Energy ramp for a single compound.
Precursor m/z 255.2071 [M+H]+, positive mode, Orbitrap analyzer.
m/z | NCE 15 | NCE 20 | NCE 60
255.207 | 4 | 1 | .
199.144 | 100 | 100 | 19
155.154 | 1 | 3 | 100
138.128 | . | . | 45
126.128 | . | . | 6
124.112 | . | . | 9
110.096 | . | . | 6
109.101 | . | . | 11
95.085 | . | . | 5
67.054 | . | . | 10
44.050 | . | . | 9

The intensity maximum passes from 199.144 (C10H19N2O2+) at low energy to 155.154 (C9H19N2+) at high energy.
FRAGMENTS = 199.144 C10H19N2O2+; 155.154 C9H19N2+; 138.128 C9H16N+; 109.101 C8H13+
FORMULA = C14H26N2O2
SMILES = CC(C)(C)OC(=O)N1CCC2(CCCNC2)CC1
